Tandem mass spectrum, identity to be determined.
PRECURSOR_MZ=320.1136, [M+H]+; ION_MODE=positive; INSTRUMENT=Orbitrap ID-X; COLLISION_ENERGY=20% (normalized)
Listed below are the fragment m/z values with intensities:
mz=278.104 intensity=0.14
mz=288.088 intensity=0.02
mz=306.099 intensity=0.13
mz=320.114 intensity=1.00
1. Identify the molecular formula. C17H13N5O2
2. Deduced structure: COC(=O)c1cc2c([nH]c3ccccc32)c(-c2ccnc(N)n2)n1
